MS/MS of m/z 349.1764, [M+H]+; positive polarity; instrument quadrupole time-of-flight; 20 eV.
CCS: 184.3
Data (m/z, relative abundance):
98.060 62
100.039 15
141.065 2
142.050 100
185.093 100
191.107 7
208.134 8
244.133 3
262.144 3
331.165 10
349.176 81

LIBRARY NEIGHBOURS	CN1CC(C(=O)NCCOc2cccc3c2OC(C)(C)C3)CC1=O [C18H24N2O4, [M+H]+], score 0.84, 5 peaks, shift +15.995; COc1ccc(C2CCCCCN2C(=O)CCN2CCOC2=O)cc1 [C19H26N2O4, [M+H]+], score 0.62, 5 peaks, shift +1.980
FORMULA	C18H24N2O5
PRECURSOR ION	C18H25N2O5+
FRAGMENTS	331.165 C18H23N2O4+; 208.134 C12H18NO2+; 191.107 C12H15O2+; 185.093 C8H13N2O3+; 142.050 C6H8NO3+; 100.039 C4H6NO2+; 98.060 C5H8NO+
GROUPS	amide; carbamate; benzene ring
SMILES	CC1(C)Cc2cccc(OCCNC(=O)CCN3CCOC3=O)c2O1
